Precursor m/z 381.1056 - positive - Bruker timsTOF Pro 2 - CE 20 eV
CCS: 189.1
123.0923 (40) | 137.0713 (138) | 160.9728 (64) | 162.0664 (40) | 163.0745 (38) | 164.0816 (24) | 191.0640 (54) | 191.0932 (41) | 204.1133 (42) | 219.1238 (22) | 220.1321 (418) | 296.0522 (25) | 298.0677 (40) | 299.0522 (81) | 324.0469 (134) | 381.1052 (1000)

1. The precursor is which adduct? [M+H]+
2. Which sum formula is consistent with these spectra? C16H20N4O3S2
3. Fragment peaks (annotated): 324.0469 C13H14N3O3S2+, 299.0522 C12H15N2O3S2+, 204.1133 C11H14N3O+, 160.9728 C5H5O2S2+, 137.0713 C7H9N2O+
4. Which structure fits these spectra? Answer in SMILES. c1(C)csc(S(=O)(=O)NC2CC(=O)N(C3CC3)C2c2ccnn2C)c1
